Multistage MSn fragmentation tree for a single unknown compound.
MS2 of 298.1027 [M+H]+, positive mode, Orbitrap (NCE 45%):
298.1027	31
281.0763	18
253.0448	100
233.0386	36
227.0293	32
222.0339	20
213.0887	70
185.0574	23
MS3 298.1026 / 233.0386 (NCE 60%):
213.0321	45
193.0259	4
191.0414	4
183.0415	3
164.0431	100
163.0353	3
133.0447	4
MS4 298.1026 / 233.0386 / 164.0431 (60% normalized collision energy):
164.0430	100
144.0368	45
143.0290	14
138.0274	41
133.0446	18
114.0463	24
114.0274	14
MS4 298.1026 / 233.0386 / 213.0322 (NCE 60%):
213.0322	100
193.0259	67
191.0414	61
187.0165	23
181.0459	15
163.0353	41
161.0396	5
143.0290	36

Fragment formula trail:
C13H14F6N+, minus C2H8FN gives C11H6F5+, minus CF3 gives C10H6F2+
C13H14F6N+, minus C2H8FN gives C11H6F5+, minus FH gives C11H5F4+
Identify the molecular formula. C13H13F6N
Report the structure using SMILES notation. FC(F)(F)c1cc(C2CCCCN2)cc(C(F)(F)F)c1
